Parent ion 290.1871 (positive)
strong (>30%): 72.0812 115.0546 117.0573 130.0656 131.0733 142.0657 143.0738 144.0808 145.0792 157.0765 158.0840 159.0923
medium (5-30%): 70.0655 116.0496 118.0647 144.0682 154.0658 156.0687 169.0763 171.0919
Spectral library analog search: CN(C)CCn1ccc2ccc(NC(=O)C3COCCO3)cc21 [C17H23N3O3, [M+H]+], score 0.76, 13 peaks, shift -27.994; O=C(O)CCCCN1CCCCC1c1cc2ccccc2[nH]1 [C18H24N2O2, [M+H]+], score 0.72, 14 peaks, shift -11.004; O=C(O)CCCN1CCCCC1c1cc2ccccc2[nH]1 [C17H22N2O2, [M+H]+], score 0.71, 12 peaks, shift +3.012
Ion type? [M+H]+
Which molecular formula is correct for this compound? C16H23N3O2
Peak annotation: 159.0923 C10H11N2+; 158.0840 C10H10N2+; 157.0765 C10H9N2+; 144.0808 C10H10N+; 143.0738 C10H9N+; 130.0656 C9H8N+; 117.0573 C8H7N+; 72.0812 C4H10N+
Calc. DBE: 7
Which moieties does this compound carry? amide; tertiary amine; benzene ring; indole
Candidate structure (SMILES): CCOCC(=O)Nc1ccc2ccn(CCN(C)C)c2c1
Compound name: N-{1-[2-(dimethylamino)ethyl]-1H-indol-6-yl}-2-ethoxyacetamide
Instrument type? Bruker timsTOF Pro 2
Which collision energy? 60 eV
Collision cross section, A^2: 168.4
